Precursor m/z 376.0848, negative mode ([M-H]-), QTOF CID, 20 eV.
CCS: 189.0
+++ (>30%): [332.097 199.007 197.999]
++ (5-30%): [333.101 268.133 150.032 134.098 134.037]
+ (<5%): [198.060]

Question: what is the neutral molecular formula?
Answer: C18H19NO6S
Question: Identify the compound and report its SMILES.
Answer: Cc1cc(C)cc(N(C)S(=O)(=O)c2cc3c(c(C(=O)O)c2)OCCO3)c1
